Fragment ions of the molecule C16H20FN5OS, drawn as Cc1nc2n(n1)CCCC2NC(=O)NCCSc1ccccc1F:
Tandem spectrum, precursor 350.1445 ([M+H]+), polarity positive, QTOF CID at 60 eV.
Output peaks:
strong (>30%): 136.0877
medium (5-30%): 68.0498 69.0449 127.0022
weak (<5%): 83.0292 155.0332
